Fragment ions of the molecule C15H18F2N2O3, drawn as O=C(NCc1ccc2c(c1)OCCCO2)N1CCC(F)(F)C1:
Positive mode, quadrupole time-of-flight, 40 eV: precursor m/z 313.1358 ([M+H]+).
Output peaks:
dominant, > 30 %:
134.0419 [C5H6F2NO+]	135.0447	163.0761
intermediate, 5–30 %:
79.0543 [C6H7+]	107.0494 [C7H7O+]	114.0352 [C5H5FNO+]	117.0704 [C9H9+]	123.0449
minor, ≤ 5 %:
77.0387 [C6H5+]	86.0399 [C4H5FN+]	91.0540 [C7H7+]	94.0287 [C5H4NO+]	115.0544 [C9H7+]	135.0808 [C9H11O+]	145.0656
CCS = 172.2
